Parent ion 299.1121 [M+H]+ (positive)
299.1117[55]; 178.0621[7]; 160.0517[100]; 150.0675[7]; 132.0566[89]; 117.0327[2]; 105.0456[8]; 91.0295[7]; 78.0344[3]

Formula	C13H13F3N4O
Smiles	CN(C(=O)c1ccnc2c1ncn2C)C1(C(F)(F)F)CC1
Instrument	Bruker timsTOF Pro 2
Collision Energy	20/40/60 eV combined
Ccs	160.0
